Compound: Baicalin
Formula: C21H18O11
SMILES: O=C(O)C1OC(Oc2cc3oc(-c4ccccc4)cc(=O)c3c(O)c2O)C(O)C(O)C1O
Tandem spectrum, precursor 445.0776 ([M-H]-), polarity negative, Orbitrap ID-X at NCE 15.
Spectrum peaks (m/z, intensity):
{"mz_values": [269.0446,113.0244,175.0246,445.0757,85.0294,103.0036], "intensity_values": [100,33,24,22,3,3]}
